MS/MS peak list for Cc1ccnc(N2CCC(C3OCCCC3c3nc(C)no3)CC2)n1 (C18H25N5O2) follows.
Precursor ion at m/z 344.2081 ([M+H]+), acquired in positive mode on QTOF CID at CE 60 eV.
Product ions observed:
strong (above 30% of base peak)	122.0721; 93.0456
medium (5-30%)	186.1044; 174.1035; 172.0883; 148.0876; 136.0875; 110.0721; 95.0608; 91.0545; 80.0504; 77.0396
